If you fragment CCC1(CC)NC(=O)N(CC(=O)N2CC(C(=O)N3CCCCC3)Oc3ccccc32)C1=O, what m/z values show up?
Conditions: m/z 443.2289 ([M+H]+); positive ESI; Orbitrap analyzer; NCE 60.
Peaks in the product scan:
58.065:5,69.070:8,70.065:8,84.081:8,86.097:33,98.097:40,106.065:13,112.076:22,134.061:62,140.108:100,141.103:68,247.146:10
